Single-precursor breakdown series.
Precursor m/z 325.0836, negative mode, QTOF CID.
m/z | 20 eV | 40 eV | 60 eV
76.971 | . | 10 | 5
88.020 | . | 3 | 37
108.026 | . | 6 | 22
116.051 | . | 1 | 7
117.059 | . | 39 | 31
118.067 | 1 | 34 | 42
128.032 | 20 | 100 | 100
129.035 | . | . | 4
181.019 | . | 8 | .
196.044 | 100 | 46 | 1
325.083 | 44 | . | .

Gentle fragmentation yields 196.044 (C9H10NO2S-) as the main ion, while stronger fragmentation makes 128.032 (C6H4F2N-) the main ion.
Q: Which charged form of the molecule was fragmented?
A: [M-H]-
Q: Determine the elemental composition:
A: C15H16F2N2O2S
Q: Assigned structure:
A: CC(Nc1ccc(F)c(F)c1)c1ccc(NS(C)(=O)=O)cc1
Q: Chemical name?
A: N-(4-{1-[(3,4-difluorophenyl)amino]ethyl}phenyl)methanesulfonamide
